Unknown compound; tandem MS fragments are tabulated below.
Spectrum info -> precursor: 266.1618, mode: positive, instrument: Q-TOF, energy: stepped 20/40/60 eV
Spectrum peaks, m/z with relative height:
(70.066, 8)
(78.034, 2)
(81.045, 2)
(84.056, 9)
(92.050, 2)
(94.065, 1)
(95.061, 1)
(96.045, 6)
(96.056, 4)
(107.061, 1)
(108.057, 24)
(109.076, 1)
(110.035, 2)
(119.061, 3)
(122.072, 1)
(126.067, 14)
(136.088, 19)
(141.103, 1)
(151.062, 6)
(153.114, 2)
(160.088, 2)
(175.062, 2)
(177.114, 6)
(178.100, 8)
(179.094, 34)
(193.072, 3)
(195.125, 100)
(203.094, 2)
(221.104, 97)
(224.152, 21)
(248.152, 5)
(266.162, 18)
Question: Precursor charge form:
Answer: [M+H]+
Question: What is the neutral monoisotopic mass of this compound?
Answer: 265.1539
Question: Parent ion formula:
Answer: C12H20N5O2+
Question: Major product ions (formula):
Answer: 224.152 C10H18N5O+, 221.104 C10H13N4O2+, 195.125 C9H15N4O+, 179.094 C8H11N4O+, 136.088 C7H10N3+, 126.067 C5H8N3O+, 108.057 C5H6N3+, 84.056 C3H6N3+
Question: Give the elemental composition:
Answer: C12H19N5O2
Question: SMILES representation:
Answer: C1CN(C(=O)NCC)CC1n1ccc(NC(C)=O)n1
